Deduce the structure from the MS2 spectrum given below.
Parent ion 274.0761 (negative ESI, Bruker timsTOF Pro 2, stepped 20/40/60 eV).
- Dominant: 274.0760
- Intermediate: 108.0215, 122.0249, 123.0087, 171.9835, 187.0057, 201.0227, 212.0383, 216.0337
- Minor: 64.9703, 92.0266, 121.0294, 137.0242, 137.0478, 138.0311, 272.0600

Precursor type [M-H]-; M(neutral) = 274.0761 + 1.0073 = 275.0834 Da.
Even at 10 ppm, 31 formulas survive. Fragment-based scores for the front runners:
C10H15FN3O3P -0.5 ppm, 80%
C9H11F2N5O3 +1.4 ppm, 86%
C11H17NO5S +2.3 ppm, 91%
C14H14ClN3O +3.0 ppm, 83%
C13H14N3O2P +3.7 ppm, 87%
The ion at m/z 64.9703 discriminates the candidates: C11H17NO5S gives HO2S-, while C13H14N3O2P offers no subformula.
Formula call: C11H17NO5S | +2.3 ppm | RDBE 4
With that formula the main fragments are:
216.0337 C8H10NO4S-, loss of C3H6O
212.0383 C9H10NO3S-, loss of C2H6O2
201.0227 C8H9O4S-, loss of C3H7NO
187.0057 C7H7O4S-, loss of C4H9NO
121.0294 C7H5O2-, loss of C4H11NO3S
92.0266 C6H4O-, loss of C5H12NO4S
Fragment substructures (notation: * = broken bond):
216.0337 *NS(=O)(=O)c1cc(OC)ccc1OC
201.0227 *S(=O)(=O)c1cc(OC)ccc1OC
Solution: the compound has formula C11H17NO5S and SMILES COc1ccc(OC)c(S(=O)(=O)NCCCO)c1.
